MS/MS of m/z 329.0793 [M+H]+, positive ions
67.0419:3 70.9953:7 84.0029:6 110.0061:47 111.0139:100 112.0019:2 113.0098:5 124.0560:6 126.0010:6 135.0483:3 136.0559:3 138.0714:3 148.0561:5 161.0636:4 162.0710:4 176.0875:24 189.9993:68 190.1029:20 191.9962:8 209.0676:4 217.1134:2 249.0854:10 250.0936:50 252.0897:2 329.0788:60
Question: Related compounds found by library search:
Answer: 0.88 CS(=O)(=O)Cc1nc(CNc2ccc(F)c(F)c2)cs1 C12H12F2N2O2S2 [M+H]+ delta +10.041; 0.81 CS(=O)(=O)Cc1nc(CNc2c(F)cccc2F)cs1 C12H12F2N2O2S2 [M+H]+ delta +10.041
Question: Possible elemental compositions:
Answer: C14H17FN2O2S2 (+1.4 ppm), C9H12F4N6OS (-2.8 ppm), C14H14F2N2O3S (+8.2 ppm); 90 CHNOPSFCl formulas within 10 ppm
Question: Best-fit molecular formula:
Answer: C14H17FN2O2S2
Question: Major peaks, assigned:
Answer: 250.0936 C13H15FN2S+, 249.0854 C13H14FN2S+, 189.9993 C6H8NO2S2+, 124.0560 C7H7FN+, 111.0139 C5H5NS+, 110.0061 C5H4NS+
Question: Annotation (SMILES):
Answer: CCN(Cc1csc(CS(C)(=O)=O)n1)c1cccc(F)c1
Question: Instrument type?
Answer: Bruker timsTOF Pro 2
Question: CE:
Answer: 20/40/60 eV combined
Question: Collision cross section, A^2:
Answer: 167.3
